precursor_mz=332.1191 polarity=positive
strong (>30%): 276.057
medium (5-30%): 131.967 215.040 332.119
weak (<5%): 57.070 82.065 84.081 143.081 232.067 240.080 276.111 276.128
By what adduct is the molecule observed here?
[M+H]+
Formulas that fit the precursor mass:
C10H12F3N9O (+0.4 ppm), C14H22ClN3O2S (-0.9 ppm), C10H20F3N5S2 (+1.8 ppm); 30 CHNOPSFCl formulas within 5 ppm
Based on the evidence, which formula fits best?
C14H22ClN3O2S
Precursor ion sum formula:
C14H23ClN3O2S+
What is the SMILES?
CC(C)(C)OC(=O)NC1CCN(Cc2cnc(Cl)s2)CC1
Which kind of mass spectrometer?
Orbitrap ID-X
Collision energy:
NCE 20
